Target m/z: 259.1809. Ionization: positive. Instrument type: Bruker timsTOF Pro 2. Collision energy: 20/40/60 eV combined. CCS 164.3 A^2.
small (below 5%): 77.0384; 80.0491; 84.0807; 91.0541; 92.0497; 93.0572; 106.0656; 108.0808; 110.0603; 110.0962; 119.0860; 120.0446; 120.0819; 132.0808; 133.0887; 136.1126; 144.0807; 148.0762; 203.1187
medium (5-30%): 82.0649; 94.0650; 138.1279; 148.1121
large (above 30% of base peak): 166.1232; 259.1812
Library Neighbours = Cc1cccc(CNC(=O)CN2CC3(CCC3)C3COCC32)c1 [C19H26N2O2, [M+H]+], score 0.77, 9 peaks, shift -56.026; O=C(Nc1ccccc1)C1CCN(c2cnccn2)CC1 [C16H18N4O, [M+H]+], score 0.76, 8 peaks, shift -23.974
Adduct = [M+H]+
Candidate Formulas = C16H22N2O (+1.6 ppm), C13H23FN2O2 (-2.8 ppm), C6H20F2N8O (+3.1 ppm), C15H27ClO (-5.5 ppm); 7 CHNOPSFCl formulas within 10 ppm
Formula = C16H22N2O
Fragments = 166.1232 C10H16NO+; 148.1121 C10H14N+; 138.1279 C9H16N+; 94.0650 C6H8N+; 82.0649 C5H8N+
Diagnostic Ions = 84.0807 = tetrahydropyridinium (piperidine type), 77.0384 = phenyl
Smiles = N(C(=O)C1CCN(CC(=C)C)CC1)c1ccccc1
